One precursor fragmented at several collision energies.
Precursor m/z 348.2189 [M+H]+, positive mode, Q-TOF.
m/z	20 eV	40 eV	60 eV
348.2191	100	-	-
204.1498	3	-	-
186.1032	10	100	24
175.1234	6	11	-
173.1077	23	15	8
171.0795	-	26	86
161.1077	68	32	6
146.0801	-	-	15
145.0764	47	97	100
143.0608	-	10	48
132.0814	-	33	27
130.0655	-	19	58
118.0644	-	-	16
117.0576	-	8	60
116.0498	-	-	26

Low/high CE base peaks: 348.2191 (C21H26N5+) / 145.0764 (C9H9N2+).
{"fragments": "186.1032 C11H12N3+; 175.1234 C11H15N2+; 173.1077 C11H13N2+; 171.0795 C10H9N3+; 161.1077 C10H13N2+; 145.0764 C9H9N2+; 143.0608 C9H7N2+; 132.0814 C9H10N+", "formula": "C21H25N5", "smiles": "Cc1cccc2c(N(C)CC3CCN(C)C3c3cccnc3)ncnc12"}
